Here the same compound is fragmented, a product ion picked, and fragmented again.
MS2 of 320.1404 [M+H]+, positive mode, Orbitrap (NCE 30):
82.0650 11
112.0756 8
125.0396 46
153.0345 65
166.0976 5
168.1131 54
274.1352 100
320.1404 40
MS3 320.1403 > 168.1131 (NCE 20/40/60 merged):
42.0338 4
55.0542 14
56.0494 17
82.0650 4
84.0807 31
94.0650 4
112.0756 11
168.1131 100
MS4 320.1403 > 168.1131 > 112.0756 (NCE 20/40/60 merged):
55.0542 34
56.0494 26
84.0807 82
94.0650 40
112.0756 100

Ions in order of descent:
C16H19FN3O3+ -(C8H5FO2)-> C8H14N3O+ -(C2H4N2)-> C6H10NO+
formula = C16H18FN3O3
smiles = Cc1noc(C2CCN(C(C(=O)O)c3ccccc3F)CC2)n1
